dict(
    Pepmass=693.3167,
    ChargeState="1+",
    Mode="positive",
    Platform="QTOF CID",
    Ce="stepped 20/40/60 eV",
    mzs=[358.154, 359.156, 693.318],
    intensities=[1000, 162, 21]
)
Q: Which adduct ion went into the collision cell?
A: [2M+Na]+
Q: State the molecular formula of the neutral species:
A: C20H21N3O2
Q: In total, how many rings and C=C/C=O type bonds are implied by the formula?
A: 12
